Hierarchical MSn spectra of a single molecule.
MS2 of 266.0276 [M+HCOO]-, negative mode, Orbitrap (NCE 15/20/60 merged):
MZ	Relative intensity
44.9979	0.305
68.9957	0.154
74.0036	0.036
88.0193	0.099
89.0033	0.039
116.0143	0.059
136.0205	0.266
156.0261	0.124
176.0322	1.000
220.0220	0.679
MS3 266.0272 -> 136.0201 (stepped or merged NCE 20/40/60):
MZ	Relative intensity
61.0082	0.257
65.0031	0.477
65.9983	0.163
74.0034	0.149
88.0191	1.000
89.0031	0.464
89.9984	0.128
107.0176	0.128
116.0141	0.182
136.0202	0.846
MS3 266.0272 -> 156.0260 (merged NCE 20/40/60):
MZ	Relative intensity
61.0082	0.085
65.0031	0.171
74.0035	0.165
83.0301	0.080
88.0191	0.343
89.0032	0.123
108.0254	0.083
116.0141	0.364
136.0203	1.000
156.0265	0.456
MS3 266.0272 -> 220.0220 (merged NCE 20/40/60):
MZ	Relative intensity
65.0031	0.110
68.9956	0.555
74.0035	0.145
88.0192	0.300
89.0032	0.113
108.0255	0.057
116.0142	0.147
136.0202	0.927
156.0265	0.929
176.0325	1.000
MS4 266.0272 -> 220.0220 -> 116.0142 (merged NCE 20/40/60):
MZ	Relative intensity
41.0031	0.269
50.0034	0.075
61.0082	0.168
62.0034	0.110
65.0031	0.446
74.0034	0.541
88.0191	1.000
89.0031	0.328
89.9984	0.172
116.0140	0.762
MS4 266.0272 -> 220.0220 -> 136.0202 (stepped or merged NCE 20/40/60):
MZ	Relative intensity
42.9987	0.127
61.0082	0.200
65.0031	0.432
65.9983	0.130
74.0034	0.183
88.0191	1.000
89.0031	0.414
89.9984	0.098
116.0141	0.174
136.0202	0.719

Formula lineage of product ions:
C9H7F3NO5- -(C2H4F2O4)-> C7H3FNO-
C9H7F3NO5- -(C2H3FO4)-> C7H4F2NO-
C9H7F3NO5- -(CH2O2)-> C8H5F3NO3- -(CH3F3O2)-> C7H2NO-
C9H7F3NO5- -(CH2O2)-> C8H5F3NO3- -(CH2F2O2)-> C7H3FNO-
FORMULA: C8H6F3NO3
SMILES: O=C(O)c1cccn(CC(F)(F)F)c1=O
